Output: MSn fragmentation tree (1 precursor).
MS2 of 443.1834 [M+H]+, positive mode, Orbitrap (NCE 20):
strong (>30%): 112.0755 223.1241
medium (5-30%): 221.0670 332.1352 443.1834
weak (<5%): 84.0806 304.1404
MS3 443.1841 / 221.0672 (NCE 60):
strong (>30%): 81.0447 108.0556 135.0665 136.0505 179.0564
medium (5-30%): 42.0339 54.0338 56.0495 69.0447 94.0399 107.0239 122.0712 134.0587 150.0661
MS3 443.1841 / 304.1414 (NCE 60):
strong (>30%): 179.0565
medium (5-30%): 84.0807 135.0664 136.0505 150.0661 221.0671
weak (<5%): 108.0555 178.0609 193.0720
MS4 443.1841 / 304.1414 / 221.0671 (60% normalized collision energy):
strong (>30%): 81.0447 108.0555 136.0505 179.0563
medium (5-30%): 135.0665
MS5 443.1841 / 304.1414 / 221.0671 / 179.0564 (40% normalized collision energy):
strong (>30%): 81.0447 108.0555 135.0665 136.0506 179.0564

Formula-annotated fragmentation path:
C21H24FN6O4+, minus C12H15FN2O gives C9H9N4O3+
FORMULA	C21H23FN6O4
SMILES	Cn1c(=O)[nH]c(=O)c2[nH]c(CCC(=O)N3CCC(C(=O)Nc4cccc(F)c4)CC3)nc21
